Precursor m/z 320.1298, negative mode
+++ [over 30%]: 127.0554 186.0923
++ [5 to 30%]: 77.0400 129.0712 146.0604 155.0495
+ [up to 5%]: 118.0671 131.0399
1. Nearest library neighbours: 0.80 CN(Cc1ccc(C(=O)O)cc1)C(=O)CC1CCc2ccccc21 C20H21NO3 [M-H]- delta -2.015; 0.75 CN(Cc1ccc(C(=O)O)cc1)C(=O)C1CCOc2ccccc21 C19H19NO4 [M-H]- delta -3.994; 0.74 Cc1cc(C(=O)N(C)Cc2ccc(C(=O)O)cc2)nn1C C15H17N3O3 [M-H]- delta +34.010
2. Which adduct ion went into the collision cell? [M-H]-
3. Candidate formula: C20H19NO3
4. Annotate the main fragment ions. 186.0923 C12H12NO-, 129.0712 C10H9-, 127.0554 C10H7-
5. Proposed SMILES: CN(Cc1ccc(C(=O)O)cc1)C(=O)C1C2Cc3ccccc3C21
6. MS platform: Bruker timsTOF Pro 2
7. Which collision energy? 40 eV
8. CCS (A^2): 185.9
